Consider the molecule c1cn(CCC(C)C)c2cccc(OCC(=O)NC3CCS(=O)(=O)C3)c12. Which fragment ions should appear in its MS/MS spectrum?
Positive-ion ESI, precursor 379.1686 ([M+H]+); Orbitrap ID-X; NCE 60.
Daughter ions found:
- + 0-5%: 323.1079 308.1024
- ++ 5-30%: 216.1387 214.1341 204.1385 203.1307 202.1232 188.1436 188.0706 186.1279 148.0755 134.0600 130.0650 118.0411 117.0572
- +++ 30-100%: 160.0757 147.0676 146.0599 132.0806 118.0649
